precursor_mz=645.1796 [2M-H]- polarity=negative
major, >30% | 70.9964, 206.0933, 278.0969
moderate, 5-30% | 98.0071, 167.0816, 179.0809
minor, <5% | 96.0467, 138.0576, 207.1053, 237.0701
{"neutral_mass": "323.0940", "formula": "C14H17N3O4S", "precursor_ion": "C28H33N6O8S2-", "groups": "carboxylic acid; amide; thiazole", "smiles": "CC(C(=O)NCc1nc(C)c(C(=O)O)s1)c1c(C)noc1C", "name": "2-{[2-(3,5-dimethyl-1,2-oxazol-4-yl)propanamido]methyl}-4-methyl-1,3-thiazole-5-carboxylic acid", "instrument": "Bruker timsTOF Pro 2", "collision_energy": "60 eV", "ccs": "244.8"}
